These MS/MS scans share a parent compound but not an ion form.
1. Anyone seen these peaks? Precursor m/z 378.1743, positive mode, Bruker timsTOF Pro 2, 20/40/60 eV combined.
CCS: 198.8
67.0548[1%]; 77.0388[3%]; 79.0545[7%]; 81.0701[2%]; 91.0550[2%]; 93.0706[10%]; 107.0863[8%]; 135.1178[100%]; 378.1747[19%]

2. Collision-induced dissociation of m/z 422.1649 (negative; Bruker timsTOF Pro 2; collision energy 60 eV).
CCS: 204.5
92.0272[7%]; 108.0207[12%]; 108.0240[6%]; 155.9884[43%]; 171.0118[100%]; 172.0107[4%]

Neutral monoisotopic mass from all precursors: 377.1670 from 378.1743 as [M+H]+; 377.1667 from 422.1649 as [M+HCOO]-.
Best-fit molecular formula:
C20H27NO4S
Product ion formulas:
from the [M+H]+ precursor, 135.1178 C10H15+; 107.0863 C8H11+; 93.0706 C7H9+; 79.0545 C6H7+
Best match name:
N-(adamantan-1-yl)-2-(4-methanesulfonylphenoxy)propanamide
Q: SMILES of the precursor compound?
CC(Oc1ccc(S(C)(=O)=O)cc1)C(=O)NC12CC3CC(CC(C3)C1)C2
